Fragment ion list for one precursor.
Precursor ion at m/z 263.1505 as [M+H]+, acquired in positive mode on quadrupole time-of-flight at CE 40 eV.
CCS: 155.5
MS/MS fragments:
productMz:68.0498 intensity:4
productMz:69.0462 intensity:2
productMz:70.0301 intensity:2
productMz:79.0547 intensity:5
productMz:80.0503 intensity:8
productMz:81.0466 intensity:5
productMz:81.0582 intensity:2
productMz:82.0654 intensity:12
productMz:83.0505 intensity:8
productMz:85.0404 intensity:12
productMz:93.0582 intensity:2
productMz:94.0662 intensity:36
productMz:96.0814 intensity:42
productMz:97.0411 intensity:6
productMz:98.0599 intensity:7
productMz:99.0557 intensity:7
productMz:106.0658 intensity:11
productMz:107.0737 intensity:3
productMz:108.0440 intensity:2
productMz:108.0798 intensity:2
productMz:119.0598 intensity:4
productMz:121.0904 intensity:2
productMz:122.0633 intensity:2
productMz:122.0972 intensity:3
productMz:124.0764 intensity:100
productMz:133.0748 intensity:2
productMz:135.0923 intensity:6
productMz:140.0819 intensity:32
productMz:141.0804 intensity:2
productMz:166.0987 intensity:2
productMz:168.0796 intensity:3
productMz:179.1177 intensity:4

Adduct [M+H]+ -> M = 263.1505 - 1.0073 = 262.1432 Da
8 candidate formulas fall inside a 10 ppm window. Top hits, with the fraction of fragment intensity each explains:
C13H18N4O2 +0.9 ppm, 98%
C10H19FN4O3 -3.4 ppm, 91%
C11H23N2O3P -5.4 ppm, 82%
Fragment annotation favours C13H18N4O2, with a +0.9 ppm error and RDBE of 7.
Annotated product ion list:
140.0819 C6H10N3O+, loss of C7H9NO
124.0764 C7H10NO+, loss of C6H9N3O
106.0658 C7H8N+, loss of C6H11N3O2
96.0814 C6H10N+, loss of C7H9N3O2
94.0662 C6H8N+, loss of C7H11N3O2
85.0404 C3H5N2O+, loss of C10H14N2O
82.0654 C5H8N+, loss of C8H11N3O2
Fragments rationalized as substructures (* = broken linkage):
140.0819 *CCN(*)Cc1nnc(C)o1
124.0764 *OCC(*)c1cccn1C
106.0658 *CC(*)c1cccn1C
96.0814 *C(*)c1cccn1C
Answer: C13H18N4O2, Cc1nnc(CN2CCOCC2c2cccn2C)o1
